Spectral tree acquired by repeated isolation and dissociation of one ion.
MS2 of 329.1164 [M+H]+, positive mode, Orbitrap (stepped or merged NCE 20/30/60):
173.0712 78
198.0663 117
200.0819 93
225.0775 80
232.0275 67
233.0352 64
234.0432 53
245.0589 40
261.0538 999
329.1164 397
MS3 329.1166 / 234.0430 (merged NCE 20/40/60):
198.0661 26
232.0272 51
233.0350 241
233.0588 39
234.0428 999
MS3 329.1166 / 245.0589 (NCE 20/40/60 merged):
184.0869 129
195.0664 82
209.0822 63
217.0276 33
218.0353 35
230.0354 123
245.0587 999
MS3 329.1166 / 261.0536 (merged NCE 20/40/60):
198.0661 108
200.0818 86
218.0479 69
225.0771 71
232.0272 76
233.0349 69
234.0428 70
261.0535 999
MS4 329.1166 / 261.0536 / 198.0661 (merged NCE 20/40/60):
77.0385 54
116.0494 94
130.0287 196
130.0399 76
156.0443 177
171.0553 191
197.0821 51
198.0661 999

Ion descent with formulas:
C17H18ClN4O+, minus C6H9N gives C11H9ClN3O+
C17H18ClN4O+, minus C5H8O gives C12H10ClN4+
C17H18ClN4O+, minus C5H8 gives C12H10ClN4O+, minus CH2ClN gives C11H8N3O+
Q: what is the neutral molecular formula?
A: C17H17ClN4O
Q: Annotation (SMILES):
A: CN1C(=O)c2ccccc2N(C2CCCC2)c2nc(Cl)ncc21
